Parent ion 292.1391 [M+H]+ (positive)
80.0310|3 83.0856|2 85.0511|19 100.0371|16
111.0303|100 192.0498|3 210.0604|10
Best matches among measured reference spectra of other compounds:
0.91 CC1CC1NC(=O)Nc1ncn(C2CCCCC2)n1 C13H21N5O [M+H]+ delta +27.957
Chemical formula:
C11H16F3N5O
Assign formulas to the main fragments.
210.0604 C5H7F3N5O+, 111.0303 C3H3N4O+, 100.0371 C2H5F3N+, 85.0511 C2H5N4+
Can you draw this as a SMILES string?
O=C(NCC(F)(F)F)Nc1ncn(C2CCCCC2)n1
Instrument:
Bruker timsTOF Pro 2
CE:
40 eV
CCS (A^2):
168.2
